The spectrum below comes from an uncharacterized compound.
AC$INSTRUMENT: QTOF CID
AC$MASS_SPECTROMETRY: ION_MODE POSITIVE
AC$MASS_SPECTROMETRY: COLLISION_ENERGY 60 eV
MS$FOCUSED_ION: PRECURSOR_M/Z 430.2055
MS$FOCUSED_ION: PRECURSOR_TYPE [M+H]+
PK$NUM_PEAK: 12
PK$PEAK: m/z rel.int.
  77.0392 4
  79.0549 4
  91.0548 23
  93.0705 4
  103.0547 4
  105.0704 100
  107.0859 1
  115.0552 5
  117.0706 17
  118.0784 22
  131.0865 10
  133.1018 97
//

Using [M+H]+, the arithmetic 430.2055 - 1.0073 gives 429.1982 Da for M.
Formula: C24H31NO4S, +2.0 ppm, RDBE 10 (one of 108 candidates at 10 ppm).
Diagnostic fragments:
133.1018 C10H13+, loss of C14H19NO4S
118.0784 C9H10+, loss of C15H22NO4S
117.0706 C9H9+, loss of C15H23NO4S
105.0704 C8H9+, loss of C16H23NO4S
91.0548 C7H7+, loss of C17H25NO4S; benzyl/tropylium
Substructure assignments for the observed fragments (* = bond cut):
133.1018 *Cc1ccc(C(C)C)cc1
118.0784 *c1ccc(C(C)C)cc1
117.0706 *c1ccc(C(C)C)cc1
105.0704 *c1c(C)cccc1C
ID: Cc1cccc(C)c1OCC(=O)N(Cc1ccc(C(C)C)cc1)C1CCS(=O)(=O)C1  FORMULA: C24H31NO4S
